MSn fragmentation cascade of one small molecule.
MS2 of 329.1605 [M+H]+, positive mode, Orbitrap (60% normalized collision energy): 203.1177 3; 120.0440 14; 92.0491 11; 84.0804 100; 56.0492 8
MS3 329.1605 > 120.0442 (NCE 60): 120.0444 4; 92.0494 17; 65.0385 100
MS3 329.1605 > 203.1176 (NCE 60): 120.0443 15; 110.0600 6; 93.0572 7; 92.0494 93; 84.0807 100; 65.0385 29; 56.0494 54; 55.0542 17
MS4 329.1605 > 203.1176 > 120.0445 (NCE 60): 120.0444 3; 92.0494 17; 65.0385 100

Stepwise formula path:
C17H21N4O3+ -(C10H15N3O2)-> C7H6NO+
C17H21N4O3+ -(C5H6N2O2)-> C12H15N2O+ -(C5H9N)-> C7H6NO+
- Give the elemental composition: C17H20N4O3
- Structure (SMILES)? COc1nccnc1OC1CCCN(C(=O)Cc2cccnc2)C1
